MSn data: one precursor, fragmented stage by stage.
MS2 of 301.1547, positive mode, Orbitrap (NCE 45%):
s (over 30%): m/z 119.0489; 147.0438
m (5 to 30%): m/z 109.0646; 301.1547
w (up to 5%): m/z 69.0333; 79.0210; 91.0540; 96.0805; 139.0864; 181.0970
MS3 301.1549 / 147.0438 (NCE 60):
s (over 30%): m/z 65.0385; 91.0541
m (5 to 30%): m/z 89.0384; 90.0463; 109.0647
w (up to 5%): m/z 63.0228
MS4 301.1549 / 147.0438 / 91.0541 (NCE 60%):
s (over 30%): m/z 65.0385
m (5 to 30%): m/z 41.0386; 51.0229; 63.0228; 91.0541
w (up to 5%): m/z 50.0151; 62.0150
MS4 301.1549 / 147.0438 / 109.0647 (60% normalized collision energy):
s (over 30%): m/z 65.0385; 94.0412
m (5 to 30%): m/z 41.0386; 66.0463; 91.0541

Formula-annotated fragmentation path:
C17H21N2O3+, minus C8H14N2O gives C9H7O2+, minus C2O2 gives C7H7+
Question: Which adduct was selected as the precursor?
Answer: [M+H]+
Question: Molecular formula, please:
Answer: C17H20N2O3
Question: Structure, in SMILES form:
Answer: O=C1CC2(CCN(C(=O)c3ccc4c(c3)COC4)CC2)CN1
